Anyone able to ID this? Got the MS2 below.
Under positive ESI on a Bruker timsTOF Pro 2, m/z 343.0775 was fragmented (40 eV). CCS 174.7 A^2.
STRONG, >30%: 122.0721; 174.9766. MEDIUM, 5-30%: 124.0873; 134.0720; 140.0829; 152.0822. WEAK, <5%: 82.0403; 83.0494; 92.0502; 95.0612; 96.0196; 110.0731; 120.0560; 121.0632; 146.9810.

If [M+H]+ is correct, the neutral compound is 343.0775 - 1.0073 = 342.0702 Da.
Accurate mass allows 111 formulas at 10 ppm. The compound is C14H13ClF2N4O2 (+2.1 ppm, 9 rings plus double bonds).
Key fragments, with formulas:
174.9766 C7H2ClF2O+, loss of C7H12N4O
152.0822 C7H10N3O+, loss of C7H4ClF2NO
124.0873 C6H10N3+, loss of C8H4ClF2NO2
83.0494 C5H7O+, loss of C9H7ClF2N4O
ID: O=C(NCC1CCOC1c1ncn[nH]1)c1cc(F)c(Cl)cc1F  FORMULA: C14H13ClF2N4O2
